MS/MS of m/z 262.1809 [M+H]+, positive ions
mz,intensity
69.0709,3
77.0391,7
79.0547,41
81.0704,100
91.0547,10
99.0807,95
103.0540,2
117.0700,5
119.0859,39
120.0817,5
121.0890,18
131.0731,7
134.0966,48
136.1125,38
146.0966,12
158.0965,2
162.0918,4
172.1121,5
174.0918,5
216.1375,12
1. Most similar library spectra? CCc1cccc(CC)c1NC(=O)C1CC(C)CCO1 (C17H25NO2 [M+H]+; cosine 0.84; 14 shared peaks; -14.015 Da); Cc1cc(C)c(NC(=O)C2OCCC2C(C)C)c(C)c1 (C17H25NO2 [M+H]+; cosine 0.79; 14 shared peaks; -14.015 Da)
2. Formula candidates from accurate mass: C9H23N7S (+0.2 ppm), C16H23NO2 (+2.9 ppm), C9H20FN7O (+8.8 ppm); 5 CHNOPSFCl formulas within 10 ppm
3. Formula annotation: C16H23NO2
4. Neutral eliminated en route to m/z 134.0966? C7H12O2
5. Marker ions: 77.0391 = phenyl
6. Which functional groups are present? amide; benzene ring
7. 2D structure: Cc1cc(C)c(NC(=O)C2CC(C)CCO2)c(C)c1
8. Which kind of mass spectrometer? Bruker timsTOF Pro 2
9. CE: 40 eV
10. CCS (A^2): 163.3
